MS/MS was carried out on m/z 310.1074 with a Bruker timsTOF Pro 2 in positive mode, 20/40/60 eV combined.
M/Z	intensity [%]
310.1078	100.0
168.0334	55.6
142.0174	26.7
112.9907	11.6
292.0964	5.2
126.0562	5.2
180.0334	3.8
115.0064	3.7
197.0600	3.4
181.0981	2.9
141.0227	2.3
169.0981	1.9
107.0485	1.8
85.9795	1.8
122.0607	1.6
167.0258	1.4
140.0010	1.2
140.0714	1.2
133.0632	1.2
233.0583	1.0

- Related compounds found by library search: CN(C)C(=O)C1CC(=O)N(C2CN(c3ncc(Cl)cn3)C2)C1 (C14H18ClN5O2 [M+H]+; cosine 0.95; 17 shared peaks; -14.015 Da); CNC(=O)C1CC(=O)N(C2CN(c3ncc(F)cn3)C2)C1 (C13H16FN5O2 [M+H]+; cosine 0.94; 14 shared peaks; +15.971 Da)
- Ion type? [M+H]+
- Which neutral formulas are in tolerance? C13H16ClN5O2 (+2.8 ppm), C13H18F3NO2S (-2.9 ppm), C12H24NO2PS2 (+4.9 ppm); 46 CHNOPSFCl formulas within 10 ppm
- Which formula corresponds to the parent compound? C13H16ClN5O2
- Give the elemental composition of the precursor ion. C13H17ClN5O2+
- Which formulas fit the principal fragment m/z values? 292.0964 C13H15ClN5O+; 180.0334 C8H7ClN3+; 168.0334 C7H7ClN3+; 142.0174 C5H5ClN3+; 126.0562 C6H8NO2+; 115.0064 C4H4ClN2+; 112.9907 C4H2ClN2+
- Substructure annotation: amide, lactam, pyrimidine, aryl chloride
- SMILES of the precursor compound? CNC(=O)C1CC(=O)N(C2CN(c3ncc(Cl)cn3)C2)C1
